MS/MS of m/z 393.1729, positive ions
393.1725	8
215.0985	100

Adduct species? [M+H]+
Neutral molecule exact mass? 392.1649
Molecular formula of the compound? C22H21FN4O2
Fragment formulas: 215.0985 C13H12FN2+
Candidate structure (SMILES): c1cccc(F)c1-n1ncc2c1CCCC2NC(=O)c1cccc(NC(C)=O)c1
Which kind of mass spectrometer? Bruker timsTOF Pro 2
CE: 20 eV
CCS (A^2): 199.8
